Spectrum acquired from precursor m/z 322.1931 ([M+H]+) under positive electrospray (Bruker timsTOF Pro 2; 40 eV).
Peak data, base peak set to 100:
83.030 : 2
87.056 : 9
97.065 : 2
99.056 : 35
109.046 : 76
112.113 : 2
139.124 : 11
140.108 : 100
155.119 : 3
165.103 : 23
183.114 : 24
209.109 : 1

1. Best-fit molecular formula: C17H24FN3O2
2. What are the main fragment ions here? 183.114 C9H15N2O2+; 155.119 C8H15N2O+; 140.108 C8H14NO+; 139.124 C8H15N2+; 109.046 C7H6F+; 99.056 C4H7N2O+; 87.056 C3H7N2O+
3. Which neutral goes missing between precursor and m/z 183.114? C8H10FN
4. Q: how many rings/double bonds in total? 7
5. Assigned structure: CN(Cc1ccc(F)cc1)C(=O)NCCN1CCCCCC1=O
